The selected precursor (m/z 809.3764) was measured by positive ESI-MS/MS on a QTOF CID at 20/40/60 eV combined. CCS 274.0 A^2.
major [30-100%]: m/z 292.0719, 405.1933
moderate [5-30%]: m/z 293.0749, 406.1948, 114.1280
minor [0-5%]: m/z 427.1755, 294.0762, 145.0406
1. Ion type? [2M+H]+
2. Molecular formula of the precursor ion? C46H49N8O6+
3. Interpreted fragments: 405.1933 C23H25N4O3+, 292.0719 C16H10N3O3+, 114.1280 C7H16N+
4. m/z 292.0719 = C16H10N3O3+
5. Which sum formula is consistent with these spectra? C23H24N4O3
6. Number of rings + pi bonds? 14
7. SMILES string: CC1CC(C)CN(C(=O)c2ccccc2NC(=O)c2n[nH]c3ccccc3c2=O)C1
